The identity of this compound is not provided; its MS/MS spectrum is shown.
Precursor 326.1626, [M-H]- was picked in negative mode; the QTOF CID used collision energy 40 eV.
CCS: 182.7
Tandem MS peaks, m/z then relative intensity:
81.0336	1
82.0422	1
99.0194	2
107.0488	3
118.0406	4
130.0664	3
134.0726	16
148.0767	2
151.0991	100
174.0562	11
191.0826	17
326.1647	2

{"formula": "C17H21N5O2", "smiles": "N1(C(=O)CNC(=O)c2ccccc2C)CCCCC1c1nc[nH]n1"}
